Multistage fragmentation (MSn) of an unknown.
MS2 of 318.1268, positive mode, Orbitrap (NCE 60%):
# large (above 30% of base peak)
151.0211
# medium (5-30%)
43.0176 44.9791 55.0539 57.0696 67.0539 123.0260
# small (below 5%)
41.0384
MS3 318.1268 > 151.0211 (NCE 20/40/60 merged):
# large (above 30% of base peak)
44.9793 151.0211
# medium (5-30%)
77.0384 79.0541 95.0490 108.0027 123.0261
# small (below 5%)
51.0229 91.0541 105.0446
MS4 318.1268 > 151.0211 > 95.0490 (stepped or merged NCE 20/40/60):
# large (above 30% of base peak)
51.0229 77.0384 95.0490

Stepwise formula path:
C16H20N3O2S+ -(C8H13N3O)-> C8H7OS+ -(C2S)-> C6H7O+
How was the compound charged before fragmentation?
[M+H]+
Elemental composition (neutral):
C16H19N3O2S
Predicted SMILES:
CSc1ccccc1C(=O)Nc1cnn(C2CCOCC2)c1
